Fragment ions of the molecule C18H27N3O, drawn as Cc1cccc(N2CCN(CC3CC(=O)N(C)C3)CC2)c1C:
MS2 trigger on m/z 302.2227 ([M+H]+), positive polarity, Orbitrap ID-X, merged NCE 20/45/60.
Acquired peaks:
44.0494	0.05;
55.0541	0.03;
58.0650	0.05;
70.0649	0.05;
112.0755	0.25;
133.0884	0.16;
148.1119	0.19;
155.1177	0.03;
160.1119	0.02;
188.1307	0.09;
302.2229	1.00
